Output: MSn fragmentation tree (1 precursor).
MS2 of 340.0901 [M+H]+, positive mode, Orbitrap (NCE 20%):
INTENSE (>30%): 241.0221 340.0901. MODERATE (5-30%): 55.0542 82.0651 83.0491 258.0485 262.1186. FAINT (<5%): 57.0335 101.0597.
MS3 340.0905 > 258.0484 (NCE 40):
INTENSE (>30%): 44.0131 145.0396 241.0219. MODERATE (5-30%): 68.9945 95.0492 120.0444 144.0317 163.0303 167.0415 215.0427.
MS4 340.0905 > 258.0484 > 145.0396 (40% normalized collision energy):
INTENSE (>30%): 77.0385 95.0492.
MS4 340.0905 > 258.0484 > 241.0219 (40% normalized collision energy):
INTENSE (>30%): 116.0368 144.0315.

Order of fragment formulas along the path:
C15H13F3N3O3+ -(C5H6O)-> C10H7F3N3O2+ -(C2H2F3NO)-> C8H5N2O+
C15H13F3N3O3+ -(C5H6O)-> C10H7F3N3O2+ -(H3N)-> C10H4F3N2O2+
1. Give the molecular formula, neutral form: C15H12F3N3O3
2. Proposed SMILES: O=C(c1cccc(-c2noc(C(F)(F)F)n2)c1)N1C2COCC1C2
